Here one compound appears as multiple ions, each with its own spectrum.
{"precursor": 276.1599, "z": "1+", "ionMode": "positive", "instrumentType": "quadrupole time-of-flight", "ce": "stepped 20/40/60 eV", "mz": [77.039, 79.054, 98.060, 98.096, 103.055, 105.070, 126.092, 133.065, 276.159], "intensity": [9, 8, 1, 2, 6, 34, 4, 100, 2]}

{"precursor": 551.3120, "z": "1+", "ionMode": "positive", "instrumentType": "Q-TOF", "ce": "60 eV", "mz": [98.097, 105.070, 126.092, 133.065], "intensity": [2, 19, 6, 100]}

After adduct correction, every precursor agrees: 275.1526 from 276.1599 as [M+H]+, 275.1524 from 551.3120 as [2M+H]+.
FORMULA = C16H21NO3
FRAGMENTS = from the [2M+H]+ precursor, 133.065 C9H9O+; 126.092 C7H12NO+; 105.070 C8H9+
SMILES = CCN1CC(COC(=O)c2cccc(C)c2C)CC1=O
